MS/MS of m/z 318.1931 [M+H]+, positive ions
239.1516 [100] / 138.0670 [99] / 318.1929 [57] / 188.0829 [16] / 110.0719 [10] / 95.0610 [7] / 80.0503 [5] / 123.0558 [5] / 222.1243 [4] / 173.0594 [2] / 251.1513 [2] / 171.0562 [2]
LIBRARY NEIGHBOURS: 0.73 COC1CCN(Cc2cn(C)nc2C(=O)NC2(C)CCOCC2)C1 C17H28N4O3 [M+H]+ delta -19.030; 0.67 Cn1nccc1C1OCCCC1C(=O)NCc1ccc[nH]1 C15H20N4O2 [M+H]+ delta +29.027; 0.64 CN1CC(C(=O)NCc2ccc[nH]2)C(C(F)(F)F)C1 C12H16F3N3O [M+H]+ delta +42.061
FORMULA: C16H23N5O2
FRAGMENTS: 239.1516 C11H19N4O2+, 222.1243 C11H16N3O2+, 188.0829 C10H10N3O+, 138.0670 C6H8N3O+, 123.0558 C6H7N2O+, 110.0719 C5H8N3+, 95.0610 C5H7N2+, 80.0503 C5H6N+
GROUPS: amide; methoxy; tertiary amine; pyrrolidine; pyrazole
SMILES: COC1CCN(Cc2cn(C)nc2C(=O)NCc2ccc[nH]2)C1
NAME: 4-[(3-methoxypyrrolidin-1-yl)methyl]-1-methyl-N-[(1H-pyrrol-2-yl)methyl]-1H-pyrazole-3-carboxamide
INSTRUMENT: Bruker timsTOF Pro 2
COLLISION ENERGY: stepped 20/40/60 eV
CCS: 177.3
